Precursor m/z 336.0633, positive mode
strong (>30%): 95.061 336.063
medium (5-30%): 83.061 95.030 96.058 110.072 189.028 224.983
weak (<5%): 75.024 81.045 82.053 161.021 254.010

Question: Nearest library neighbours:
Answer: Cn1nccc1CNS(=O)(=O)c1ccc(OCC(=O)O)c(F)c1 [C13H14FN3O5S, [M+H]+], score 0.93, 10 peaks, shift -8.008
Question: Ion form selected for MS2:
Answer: [M+H]+
Question: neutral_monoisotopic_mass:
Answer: 335.0551
Question: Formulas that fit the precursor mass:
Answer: C12H12F3N3O3S (+2.6 ppm), C8H12F3N3O8 (-4.9 ppm), C14H13ClF3NO3 (+7.2 ppm), C12H10ClN7O3 (+7.9 ppm); 96 CHNOPSFCl formulas within 10 ppm
Question: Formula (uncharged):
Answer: C12H12F3N3O3S
Question: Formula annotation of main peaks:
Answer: 224.983 C7H4F3O3S+; 161.021 C7H4F3O+; 110.072 C5H8N3+; 83.061 C4H7N2+
Question: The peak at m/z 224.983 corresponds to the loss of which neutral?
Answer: C5H9N3
Question: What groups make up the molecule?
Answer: sulfonamide; benzene ring; pyrazole; trifluoromethyl
Question: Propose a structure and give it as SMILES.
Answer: Cn1nccc1CNS(=O)(=O)c1ccc(OC(F)(F)F)cc1
Question: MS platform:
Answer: Bruker timsTOF Pro 2
Question: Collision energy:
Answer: 20/40/60 eV combined
Question: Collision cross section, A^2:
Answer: 174.2
